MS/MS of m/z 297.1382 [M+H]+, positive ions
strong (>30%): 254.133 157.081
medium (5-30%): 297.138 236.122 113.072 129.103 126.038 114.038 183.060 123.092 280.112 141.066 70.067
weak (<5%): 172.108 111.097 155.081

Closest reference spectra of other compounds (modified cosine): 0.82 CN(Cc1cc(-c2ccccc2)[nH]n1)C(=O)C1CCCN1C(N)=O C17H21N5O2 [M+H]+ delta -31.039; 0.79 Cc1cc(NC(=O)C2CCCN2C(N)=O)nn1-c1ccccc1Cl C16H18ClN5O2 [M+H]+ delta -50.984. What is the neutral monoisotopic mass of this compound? 296.1307. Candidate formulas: C13H26ClO3P (+0.4 ppm), C13H20N4O2S (+0.8 ppm), C10H21FN4O3S (-3.1 ppm), C10H18F6N2O (-4.8 ppm); 28 CHNOPSFCl formulas within 10 ppm. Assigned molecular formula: C13H20N4O2S. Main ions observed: 254.133 C12H20N3OS+; 236.122 C12H18N3S+; 157.081 C7H13N2S+; 129.103 C6H13N2O+; 113.072 C5H9N2O+. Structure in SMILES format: Cc1cnc(CCN(C)C(=O)C2CCCN2C(N)=O)s1. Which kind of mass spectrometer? Bruker timsTOF Pro 2. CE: 20 eV. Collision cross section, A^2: 161.6.
